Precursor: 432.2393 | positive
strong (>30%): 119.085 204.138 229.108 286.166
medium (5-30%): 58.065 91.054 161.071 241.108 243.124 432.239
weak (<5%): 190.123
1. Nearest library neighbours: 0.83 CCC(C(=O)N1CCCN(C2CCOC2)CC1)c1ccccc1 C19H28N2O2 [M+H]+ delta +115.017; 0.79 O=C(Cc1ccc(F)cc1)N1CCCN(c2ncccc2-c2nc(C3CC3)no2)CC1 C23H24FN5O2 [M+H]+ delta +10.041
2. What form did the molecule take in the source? [M+H]+
3. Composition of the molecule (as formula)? C25H29N5O2
4. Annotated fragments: 286.166 C15H20N5O+, 243.124 C13H15N4O+, 241.108 C13H13N4O+, 229.108 C12H13N4O+, 204.138 C13H18NO+, 119.085 C9H11+, 91.054 C7H7+, 58.065 C3H8N+
5. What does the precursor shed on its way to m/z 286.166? C10H10O
6. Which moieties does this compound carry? amide; benzene ring; pyridine
7. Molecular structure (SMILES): CCC(C(=O)N1CCCN(c2ncccc2-c2nc(C3CC3)no2)CC1)c1ccccc1
8. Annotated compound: 1-{4-[3-(3-CYCLOPROPYL-1,2,4-OXADIAZOL-5-YL)PYRIDIN-2-YL]-1,4-DIAZEPAN-1-YL}-2-PHENYLBUTAN-1-ONE
9. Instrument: Orbitrap ID-X
10. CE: NCE 30
